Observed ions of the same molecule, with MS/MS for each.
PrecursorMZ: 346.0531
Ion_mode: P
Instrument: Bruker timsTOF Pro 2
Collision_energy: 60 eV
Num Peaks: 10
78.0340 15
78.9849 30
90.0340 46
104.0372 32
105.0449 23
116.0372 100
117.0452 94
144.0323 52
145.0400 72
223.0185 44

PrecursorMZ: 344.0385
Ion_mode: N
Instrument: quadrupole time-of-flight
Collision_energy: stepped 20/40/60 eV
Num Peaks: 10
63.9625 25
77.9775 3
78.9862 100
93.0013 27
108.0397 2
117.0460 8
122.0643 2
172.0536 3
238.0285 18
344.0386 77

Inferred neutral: 345.0458 from 346.0531 as [M+H]+; 345.0458 from 344.0385 as [M-H]-
1. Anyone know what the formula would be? C12H15N3O5S2
2. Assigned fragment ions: from the [M-H]- precursor, 238.0285 C9H8N3O3S-, 117.0460 C7H5N2-, 93.0013 C2H5O2S-, 78.9862 CH3O2S-, 63.9625 O2S-
3. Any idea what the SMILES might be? CS(=O)(=O)CCNC(=O)c1nc(S(C)(=O)=O)n2ccccc12
